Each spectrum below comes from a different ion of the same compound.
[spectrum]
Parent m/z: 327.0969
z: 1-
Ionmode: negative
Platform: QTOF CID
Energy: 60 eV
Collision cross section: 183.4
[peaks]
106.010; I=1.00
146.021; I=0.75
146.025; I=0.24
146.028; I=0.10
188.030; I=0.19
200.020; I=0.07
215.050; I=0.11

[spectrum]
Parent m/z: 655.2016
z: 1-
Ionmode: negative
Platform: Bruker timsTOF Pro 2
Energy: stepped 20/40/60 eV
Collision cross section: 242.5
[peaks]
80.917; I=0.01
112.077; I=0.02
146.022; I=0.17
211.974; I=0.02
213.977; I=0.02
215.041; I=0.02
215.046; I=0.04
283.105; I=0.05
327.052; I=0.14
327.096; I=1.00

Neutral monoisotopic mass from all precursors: 328.1042 from 327.0969 as [M-H]-, 328.1044 from 655.2016 as [2M-H]-.
{"formula": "C15H15F3N2O3", "fragments": "from the [M-H]- precursor, 200.020 C8H3F3N2O-; 146.021 C6H3F3N-; 106.010 C6HFN-", "smiles": "n1ccc(C(F)(F)F)cc1C(=O)NC1CC2CC(C(=O)O)CC21"}
